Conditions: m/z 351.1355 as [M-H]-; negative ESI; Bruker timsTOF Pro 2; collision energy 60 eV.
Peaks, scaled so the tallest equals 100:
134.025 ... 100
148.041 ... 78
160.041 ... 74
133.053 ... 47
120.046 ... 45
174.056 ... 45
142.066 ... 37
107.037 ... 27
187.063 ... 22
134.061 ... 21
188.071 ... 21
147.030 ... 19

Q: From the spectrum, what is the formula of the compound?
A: C20H20N2O4
Q: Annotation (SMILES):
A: O=C(Nc1ccc2c(c1)OCCCO2)C1CCN1C(=O)c1ccccc1
